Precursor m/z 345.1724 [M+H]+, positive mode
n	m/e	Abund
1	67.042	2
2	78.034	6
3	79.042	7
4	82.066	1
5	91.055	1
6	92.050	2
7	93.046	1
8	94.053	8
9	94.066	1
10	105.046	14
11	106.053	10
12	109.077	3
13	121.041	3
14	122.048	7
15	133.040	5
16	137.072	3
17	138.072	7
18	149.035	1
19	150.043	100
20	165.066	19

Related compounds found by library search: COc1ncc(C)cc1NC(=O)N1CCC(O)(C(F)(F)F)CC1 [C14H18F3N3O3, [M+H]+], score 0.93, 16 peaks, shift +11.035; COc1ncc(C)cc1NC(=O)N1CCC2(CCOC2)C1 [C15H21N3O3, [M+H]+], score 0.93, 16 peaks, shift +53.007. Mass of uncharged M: 344.1649. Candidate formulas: C12H29ClN4O3S (+0.7 ppm), C18H21FN4O2 (+0.8 ppm), C18H30ClO2P (-6.0 ppm); 53 CHNOPSFCl formulas within 10 ppm. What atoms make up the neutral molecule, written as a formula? C18H21FN4O2. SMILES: C1CN(C(=O)Nc2cc(C)cnc2OC)CCN1c1ccccc1F. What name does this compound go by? 4-(2-fluorophenyl)-N-(2-methoxy-5-methylpyridin-3-yl)piperazine-1-carboxamide. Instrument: Bruker timsTOF Pro 2. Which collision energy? 60 eV. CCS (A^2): 191.2.
